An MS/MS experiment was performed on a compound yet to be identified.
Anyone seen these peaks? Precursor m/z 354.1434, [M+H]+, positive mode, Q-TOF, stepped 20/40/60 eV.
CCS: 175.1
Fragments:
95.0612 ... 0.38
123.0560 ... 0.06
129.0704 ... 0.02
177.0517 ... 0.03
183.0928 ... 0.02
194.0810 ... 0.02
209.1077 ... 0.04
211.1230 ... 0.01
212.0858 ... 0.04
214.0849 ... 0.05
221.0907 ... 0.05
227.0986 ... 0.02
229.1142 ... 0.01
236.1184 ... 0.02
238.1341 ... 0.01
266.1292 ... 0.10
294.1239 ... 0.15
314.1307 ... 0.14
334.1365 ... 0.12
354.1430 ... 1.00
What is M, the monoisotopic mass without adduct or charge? 353.1351
Calculated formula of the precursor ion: C17H19F3N3O2+
Which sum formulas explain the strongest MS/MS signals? 334.1365 C17H18F2N3O2+, 314.1307 C17H17FN3O2+, 294.1239 C17H16N3O2+, 266.1292 C16H16N3O+, 214.0849 C11H11F3N+
m/z 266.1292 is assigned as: C16H16N3O+
Which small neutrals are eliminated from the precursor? FH (hydrogen fluoride) to 334.1365
Proposed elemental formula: C17H18F3N3O2
What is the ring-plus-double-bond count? 9
Which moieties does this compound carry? amide, alcohol, benzene ring, pyrrolidine, pyrazole, trifluoromethyl
Structure, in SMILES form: Cn1cc(CC(=O)N2CC(O)CC2c2cccc(C(F)(F)F)c2)cn1
